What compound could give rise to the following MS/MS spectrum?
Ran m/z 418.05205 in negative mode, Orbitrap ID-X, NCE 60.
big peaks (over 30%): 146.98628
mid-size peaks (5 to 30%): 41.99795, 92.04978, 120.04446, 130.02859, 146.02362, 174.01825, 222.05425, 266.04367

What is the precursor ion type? [M-H]-. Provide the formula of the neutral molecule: C18H11F6NO4. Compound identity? 4-(1,1,2,3,3,3-hexafluoropropoxy)-N-(1-oxo-1,3-dihydro-2-benzofuran-5-yl)benzamide. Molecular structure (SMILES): O=C(Nc1ccc2c(c1)COC2=O)c1ccc(OC(F)(F)C(F)C(F)(F)F)cc1.
